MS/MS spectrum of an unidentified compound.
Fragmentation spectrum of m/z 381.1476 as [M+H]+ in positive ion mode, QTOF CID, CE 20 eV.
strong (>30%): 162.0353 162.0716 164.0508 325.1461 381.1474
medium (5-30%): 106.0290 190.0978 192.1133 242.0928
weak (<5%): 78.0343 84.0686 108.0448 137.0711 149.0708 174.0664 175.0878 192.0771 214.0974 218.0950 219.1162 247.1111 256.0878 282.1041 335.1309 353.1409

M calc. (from [M+H]+): 381.1476 - 1.0073 = 380.1403 Da
Of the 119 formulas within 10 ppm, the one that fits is C19H17FN6O2 (+1.6 ppm, RDBE 14).
Annotated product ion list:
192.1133 C10H14N3O+, loss of C9H4FN3O
192.0771 C9H10N3O2+, loss of C10H8FN3
190.0978 C10H12N3O+, loss of C9H6FN3O
106.0290 C6H4NO+, loss of C13H14FN5O
For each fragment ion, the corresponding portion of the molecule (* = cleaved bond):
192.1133 *N1CCN(C(=O)c2cccnc2)CC1
190.0978 *N1CCN(C(=O)c2cccnc2)CC1
106.0290 *C(=O)c1cccnc1
Spectrum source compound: c1cc(-n2cc(C(=O)N3CCN(C(=O)c4cccnc4)CC3)nn2)ccc1F, C19H17FN6O2.
